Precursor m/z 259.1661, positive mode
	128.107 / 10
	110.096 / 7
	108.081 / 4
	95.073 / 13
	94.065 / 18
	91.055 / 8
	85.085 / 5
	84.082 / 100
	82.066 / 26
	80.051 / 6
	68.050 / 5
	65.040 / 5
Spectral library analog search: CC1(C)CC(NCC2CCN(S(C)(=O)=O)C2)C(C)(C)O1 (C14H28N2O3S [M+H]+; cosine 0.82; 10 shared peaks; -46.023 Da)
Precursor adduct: [M+H]+
Monoisotopic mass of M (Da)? 258.1580
Formulas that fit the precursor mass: C13H18N6 (-1.8 ppm), C15H21F3 (-2.8 ppm), C12H22N2O4 (+3.4 ppm), C10H19FN6O (-6.3 ppm), C12H22F4O (-7.2 ppm); 7 CHNOPSFCl formulas within 10 ppm
Which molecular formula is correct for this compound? C12H22N2O4
Key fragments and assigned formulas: 94.065 C6H8N+, 84.082 C5H10N+, 82.066 C5H8N+
Total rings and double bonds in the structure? 3
Connectivity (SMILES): COCC1CN(C(=O)CNC(C)=O)CC(C)(C)O1
MS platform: Bruker timsTOF Pro 2
Energy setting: 60 eV
CCS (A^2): 160.9
